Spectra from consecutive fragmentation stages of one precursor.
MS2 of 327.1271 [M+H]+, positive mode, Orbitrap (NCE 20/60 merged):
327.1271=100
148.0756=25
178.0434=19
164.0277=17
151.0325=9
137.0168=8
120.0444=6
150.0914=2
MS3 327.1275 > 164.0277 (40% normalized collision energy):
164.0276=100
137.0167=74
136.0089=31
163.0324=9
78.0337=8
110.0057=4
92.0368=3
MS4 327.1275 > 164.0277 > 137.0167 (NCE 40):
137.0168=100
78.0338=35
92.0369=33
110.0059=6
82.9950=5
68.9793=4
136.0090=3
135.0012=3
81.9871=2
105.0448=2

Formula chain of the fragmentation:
C17H19N4OS+ -(C10H13NO)-> C7H6N3S+ -(CHN)-> C6H5N2S+
FORMULA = C17H18N4OS
NAME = 1-(3-methoxyphenyl)-4-{[1,3]thiazolo[4,5-c]pyridin-2-yl}piperazine
SMILES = COc1cccc(N2CCN(c3nc4cnccc4s3)CC2)c1
